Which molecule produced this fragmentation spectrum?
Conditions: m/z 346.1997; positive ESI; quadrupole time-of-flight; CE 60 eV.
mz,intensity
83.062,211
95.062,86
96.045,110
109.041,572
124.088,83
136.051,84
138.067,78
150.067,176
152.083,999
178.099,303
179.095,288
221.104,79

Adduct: [M+H]+
Formula: C16H23N7O2
Smiles: COc1ccnc(N2CCN(C(=O)C(C(C)C)n3cncn3)CC2)n1
